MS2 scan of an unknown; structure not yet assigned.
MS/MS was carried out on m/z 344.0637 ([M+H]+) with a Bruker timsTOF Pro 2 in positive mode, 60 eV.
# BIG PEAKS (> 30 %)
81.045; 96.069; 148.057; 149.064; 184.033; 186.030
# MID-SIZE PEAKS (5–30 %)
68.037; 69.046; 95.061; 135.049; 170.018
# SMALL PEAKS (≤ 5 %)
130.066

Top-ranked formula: C14H15ClFN3O2S. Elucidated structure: CCn1cc(S(=O)(=O)N2CCCc3c(Cl)ccc(F)c32)cn1.
